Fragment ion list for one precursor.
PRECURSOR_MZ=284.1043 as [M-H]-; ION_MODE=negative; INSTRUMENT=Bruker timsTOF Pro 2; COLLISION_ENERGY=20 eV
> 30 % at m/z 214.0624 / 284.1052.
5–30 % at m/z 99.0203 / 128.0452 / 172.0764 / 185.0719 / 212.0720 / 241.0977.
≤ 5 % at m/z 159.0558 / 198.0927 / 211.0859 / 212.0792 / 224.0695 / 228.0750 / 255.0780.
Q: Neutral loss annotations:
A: CHNO (isocyanic acid) to 241.0977
Q: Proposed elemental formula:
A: C15H15N3O3
Q: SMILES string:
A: N1C(=O)NCC1C(=O)NC(c1ccccc1)c1ccco1
